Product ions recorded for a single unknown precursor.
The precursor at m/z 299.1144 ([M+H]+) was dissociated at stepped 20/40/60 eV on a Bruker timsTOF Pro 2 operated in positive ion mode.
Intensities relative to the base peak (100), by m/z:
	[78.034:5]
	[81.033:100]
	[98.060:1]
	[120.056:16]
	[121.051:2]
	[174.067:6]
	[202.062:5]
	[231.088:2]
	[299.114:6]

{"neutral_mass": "298.1066", "precursor_ion": "C15H15N4O3+", "fragments": "202.062 C10H8N3O2+; 174.067 C9H8N3O+; 120.056 C6H6N3+; 81.033 C5H5O+; 78.034 C5H4N+", "formula": "C15H14N4O3", "rdbe": "11", "groups": "amide, pyridine, furan", "smiles": "O=C(CCc1nc(-c2ccccn2)no1)NCc1ccco1"}
